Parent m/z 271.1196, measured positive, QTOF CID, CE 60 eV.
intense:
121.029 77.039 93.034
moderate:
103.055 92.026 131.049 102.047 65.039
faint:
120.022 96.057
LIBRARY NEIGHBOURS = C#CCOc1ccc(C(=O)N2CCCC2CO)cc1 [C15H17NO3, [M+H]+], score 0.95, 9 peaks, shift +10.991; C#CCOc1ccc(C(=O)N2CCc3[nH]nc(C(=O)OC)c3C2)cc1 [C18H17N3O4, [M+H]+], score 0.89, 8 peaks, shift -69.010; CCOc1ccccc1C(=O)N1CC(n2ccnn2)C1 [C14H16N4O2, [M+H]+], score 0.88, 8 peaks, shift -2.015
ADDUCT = [M+H]+
FORMULA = C14H14N4O2
PRECURSOR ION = C14H15N4O2+
FRAGMENTS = 121.029 C7H5O2+, 103.055 C8H7+, 93.034 C6H5O+, 92.026 C4H2N3+, 77.039 C6H5+
DIAGNOSTIC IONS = 77.039 = phenyl
RDBE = 10
SMILES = C#CCOc1ccc(C(=O)NCCc2nnc[nH]2)cc1
